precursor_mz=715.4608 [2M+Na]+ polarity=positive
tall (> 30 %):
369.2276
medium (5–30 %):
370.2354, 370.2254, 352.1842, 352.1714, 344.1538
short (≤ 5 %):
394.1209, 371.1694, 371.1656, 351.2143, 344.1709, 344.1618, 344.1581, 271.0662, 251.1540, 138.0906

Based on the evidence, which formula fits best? C19H30N4O2. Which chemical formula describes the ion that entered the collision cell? C38H60N8NaO4+. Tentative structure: CC(CO)(NC(=O)NCC1CCCN(Cc2cccnc2)C1)C1CC1. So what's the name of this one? 3-(2-cyclopropyl-1-hydroxypropan-2-yl)-1-({1-[(pyridin-3-yl)methyl]piperidin-3-yl}methyl)urea. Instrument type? Bruker timsTOF Pro 2. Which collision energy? 20/40/60 eV combined.
